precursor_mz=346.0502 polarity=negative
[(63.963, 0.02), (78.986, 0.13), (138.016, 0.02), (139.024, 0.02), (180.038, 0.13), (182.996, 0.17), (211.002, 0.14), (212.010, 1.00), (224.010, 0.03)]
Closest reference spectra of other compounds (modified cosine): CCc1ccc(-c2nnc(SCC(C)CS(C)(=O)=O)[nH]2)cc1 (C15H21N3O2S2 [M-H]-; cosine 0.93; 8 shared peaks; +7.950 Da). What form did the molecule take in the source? [M-H]-. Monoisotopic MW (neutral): 347.0574. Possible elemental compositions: C13H15F2N3O2S2 (+0.3 ppm), C9H19Cl2N5O3S (-3.1 ppm), C10H13F4N3O4S (+3.4 ppm), C20H10FNO4 (-5.5 ppm); 106 CHNOPSFCl formulas within 10 ppm. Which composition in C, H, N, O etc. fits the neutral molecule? C13H15F2N3O2S2. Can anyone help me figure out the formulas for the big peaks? 224.010 C9H4F2N3S-, 212.010 C8H4F2N3S-, 180.038 C8H4F2N3-, 78.986 CH3O2S-. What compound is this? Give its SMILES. S(C)(=O)(=O)CC(C)CSc1n[nH]c(-c2cc(F)cc(F)c2)n1. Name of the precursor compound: 5-(3,5-difluorophenyl)-3-[(3-methanesulfonyl-2-methylpropyl)sulfanyl]-1H-1,2,4-triazole. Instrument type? Bruker timsTOF Pro 2. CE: 40 eV. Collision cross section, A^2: 174.1.
